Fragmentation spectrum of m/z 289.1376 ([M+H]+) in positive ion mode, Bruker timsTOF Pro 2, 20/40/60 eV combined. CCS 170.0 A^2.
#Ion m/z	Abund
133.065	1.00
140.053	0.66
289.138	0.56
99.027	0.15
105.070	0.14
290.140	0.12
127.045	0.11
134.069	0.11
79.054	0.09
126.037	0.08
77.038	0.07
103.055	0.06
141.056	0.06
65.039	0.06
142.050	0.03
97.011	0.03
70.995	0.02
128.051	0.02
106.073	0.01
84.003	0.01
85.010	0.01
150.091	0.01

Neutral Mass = 288.1296
Candidate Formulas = C11H23F2O4P (+0.4 ppm), C16H20N2OS (+2.4 ppm), C11H15F3N6 (-2.4 ppm), C15H22ClFO2 (+3.8 ppm), C21H17F (-3.8 ppm); 29 CHNOPSFCl formulas within 10 ppm
Formula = C16H20N2OS
Fragments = 140.053 C7H10NS+; 133.065 C9H9O+; 105.070 C8H9+
Smiles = n1c(C)sc(CCNC(=O)c2ccc(CC)cc2)c1C
